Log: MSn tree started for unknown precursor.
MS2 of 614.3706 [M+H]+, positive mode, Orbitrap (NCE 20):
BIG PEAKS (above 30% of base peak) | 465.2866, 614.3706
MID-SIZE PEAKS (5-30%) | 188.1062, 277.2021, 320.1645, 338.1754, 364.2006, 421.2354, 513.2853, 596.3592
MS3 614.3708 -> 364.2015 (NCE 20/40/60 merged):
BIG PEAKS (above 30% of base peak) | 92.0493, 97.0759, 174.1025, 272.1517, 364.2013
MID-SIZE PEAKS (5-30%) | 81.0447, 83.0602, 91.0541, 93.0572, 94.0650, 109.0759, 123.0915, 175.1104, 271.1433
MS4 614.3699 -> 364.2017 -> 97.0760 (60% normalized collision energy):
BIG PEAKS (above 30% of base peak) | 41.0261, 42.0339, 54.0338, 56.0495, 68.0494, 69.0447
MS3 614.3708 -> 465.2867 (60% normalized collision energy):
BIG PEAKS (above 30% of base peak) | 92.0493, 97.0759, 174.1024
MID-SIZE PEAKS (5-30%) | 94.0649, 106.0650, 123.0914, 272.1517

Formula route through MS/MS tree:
C36H48N5O4+ -(C14H22N2O2)-> C22H26N3O2+ -(C17H17NO2)-> C5H9N2+
C36H48N5O4+ -(C9H11NO)-> C27H37N4O3+
FORMULA: C36H47N5O4
CLASS: Amino acids, peptides, and analogues
NAME: indinavir
SMILES: CC(C)(C)NC(=O)C1CN(Cc2cccnc2)CCN1CC(O)CC(Cc1ccccc1)C(=O)NC1c2ccccc2CC1O
